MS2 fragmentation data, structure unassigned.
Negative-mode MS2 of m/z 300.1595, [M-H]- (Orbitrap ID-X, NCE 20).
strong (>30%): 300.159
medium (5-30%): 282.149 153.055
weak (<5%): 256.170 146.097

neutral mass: 301.1678
precursor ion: C18H22NO3-
formula: C18H23NO3
name: 2-(5,6,7,8-tetrahydronaphthalen-2-ylcarbamoyl)cyclohexanecarboxylic acid
smiles: O=C(O)C1CCCCC1C(=O)Nc1ccc2c(c1)CCCC2
